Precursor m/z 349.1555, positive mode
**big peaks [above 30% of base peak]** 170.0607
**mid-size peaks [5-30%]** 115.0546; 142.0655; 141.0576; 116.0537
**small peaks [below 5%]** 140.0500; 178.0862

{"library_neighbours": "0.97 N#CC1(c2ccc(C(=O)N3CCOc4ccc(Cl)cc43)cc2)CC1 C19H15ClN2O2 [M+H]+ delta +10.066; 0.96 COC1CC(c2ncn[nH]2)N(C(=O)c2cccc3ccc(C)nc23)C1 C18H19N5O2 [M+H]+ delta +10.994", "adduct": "[M+H]+", "formula": "C21H20N2O3", "fragments": "170.0607 C11H8NO+; 142.0655 C10H8N+; 141.0576 C10H7N+; 115.0546 C9H7+", "groups": "amide, methoxy, nitrile, benzene ring", "smiles": "COc1ccc2c(c1)N(C(=O)c1ccc(C3(C#N)CC3)cc1)CC(C)O2", "instrument": "Bruker timsTOF Pro 2", "collision_energy": "40 eV", "ccs": "185.2"}
